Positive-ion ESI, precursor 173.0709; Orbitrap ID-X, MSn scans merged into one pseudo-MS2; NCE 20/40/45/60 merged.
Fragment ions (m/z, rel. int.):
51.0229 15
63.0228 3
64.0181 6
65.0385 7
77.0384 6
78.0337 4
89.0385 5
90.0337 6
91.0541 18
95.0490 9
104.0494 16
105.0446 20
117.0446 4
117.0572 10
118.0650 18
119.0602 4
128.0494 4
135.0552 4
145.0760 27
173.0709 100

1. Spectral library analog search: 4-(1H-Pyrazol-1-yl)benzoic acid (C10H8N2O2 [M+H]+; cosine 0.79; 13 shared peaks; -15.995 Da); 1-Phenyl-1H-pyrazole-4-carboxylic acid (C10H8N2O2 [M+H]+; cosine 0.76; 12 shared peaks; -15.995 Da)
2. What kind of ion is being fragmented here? [M+H-H2O]+
3. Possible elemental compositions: C10H10N2O2 (-0.2 ppm), C5H11ClN6 (+4.3 ppm)
4. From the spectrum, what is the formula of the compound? C10H10N2O2
5. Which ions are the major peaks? 145.0760 C9H9N2+; 119.0602 C7H7N2+; 117.0446 C7H5N2+
6. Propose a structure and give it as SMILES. Cc1cc(C)n2ccc(C(=O)O)c2n1
7. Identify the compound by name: 2,4-dimethylpyrrolo[1,2-a]pyrimidine-8-carboxylic acid
